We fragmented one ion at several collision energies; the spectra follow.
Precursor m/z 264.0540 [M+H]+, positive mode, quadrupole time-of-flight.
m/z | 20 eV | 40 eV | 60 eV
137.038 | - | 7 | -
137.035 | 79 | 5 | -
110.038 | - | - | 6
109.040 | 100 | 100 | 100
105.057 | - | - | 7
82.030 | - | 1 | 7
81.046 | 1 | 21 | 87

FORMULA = C12H10ClN3O2
SMILES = O=C(Cn1ncccc1=O)Nc1cccc(Cl)c1
